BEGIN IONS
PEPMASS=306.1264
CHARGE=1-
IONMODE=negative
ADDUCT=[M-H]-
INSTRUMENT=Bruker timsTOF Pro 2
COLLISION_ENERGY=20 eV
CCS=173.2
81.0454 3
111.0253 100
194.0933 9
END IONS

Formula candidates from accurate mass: C16H22NO3P (-0.2 ppm), C15H18FN3O3 (+1.5 ppm), C11H17N9S (+3.0 ppm), C13H23FNO4P (-3.9 ppm), C8H15F2N9O2 (+6.5 ppm); 31 CHNOPSFCl formulas within 10 ppm. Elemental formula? C15H18FN3O3. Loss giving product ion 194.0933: C6H5FO. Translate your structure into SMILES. Cc1cnn(CC(=O)NCC(O)COc2ccc(F)cc2)c1.
